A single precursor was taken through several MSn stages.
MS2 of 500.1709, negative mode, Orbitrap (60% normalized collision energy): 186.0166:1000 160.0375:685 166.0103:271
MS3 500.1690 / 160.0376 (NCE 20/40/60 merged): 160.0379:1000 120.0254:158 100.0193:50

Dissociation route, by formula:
C28H21F3N5O-, minus C21H16N4O gives C7H5F3N-
{"adduct": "[M-H]-", "formula": "C28H22F3N5O", "smiles": "Cc1ccc(C(=O)Nc2cccc(C(F)(F)F)c2)cc1-c1ccc2c(-c3cnn(C4CC4)c3)n[nH]c2c1", "name": "FGFR1/DDR2 inhibitor 1"}
